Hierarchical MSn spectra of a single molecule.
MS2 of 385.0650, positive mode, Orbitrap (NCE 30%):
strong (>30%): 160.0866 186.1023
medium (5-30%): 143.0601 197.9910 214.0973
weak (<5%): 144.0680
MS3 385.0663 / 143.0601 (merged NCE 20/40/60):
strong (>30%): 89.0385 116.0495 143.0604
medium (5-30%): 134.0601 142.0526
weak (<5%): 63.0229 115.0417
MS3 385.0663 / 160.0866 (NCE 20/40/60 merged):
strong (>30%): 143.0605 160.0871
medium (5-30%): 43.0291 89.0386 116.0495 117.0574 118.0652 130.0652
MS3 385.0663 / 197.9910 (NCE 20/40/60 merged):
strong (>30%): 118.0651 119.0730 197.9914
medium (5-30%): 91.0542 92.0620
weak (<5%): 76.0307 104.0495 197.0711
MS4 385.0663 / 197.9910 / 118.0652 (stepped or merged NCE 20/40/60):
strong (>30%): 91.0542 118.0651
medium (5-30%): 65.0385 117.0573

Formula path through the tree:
C18H18BrN4O+, minus C9H11BrN2O gives C9H7N2+
C18H18BrN4O+, minus C9H8BrNO gives C9H10N3+
C18H18BrN4O+, minus C10H9N3O gives C8H9BrN+, minus BrH gives C8H8N+
adduct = [M+H]+
formula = C18H17BrN4O
smiles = CC(Nc1ccc(Br)cc1)C(=O)NN=Cc1c[nH]c2ccccc12
name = 2-(4-bromoanilino)-N'-(1H-indol-3-ylmethylene)propanohydrazide
